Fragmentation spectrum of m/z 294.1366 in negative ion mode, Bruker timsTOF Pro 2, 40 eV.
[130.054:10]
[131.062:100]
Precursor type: [M-H]-
Formula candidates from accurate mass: C16H17N5O (+1.9 ppm), C16H25NS2 (+3.5 ppm), C15H22ClN3O (-4.3 ppm), C13H21N5OS (-9.5 ppm), C9H22N5O4P (+9.9 ppm); 21 CHNOPSFCl formulas within 10 ppm
Which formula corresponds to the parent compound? C16H17N5O
MS2 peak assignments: 131.062 C8H7N2-
Assigned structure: O=C(CCCn1cccc1)Nc1ccccc1-n1ccnn1
Assigned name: 4-(1H-pyrrol-1-yl)-N-[2-(1H-1,2,3-triazol-1-yl)phenyl]butanamide
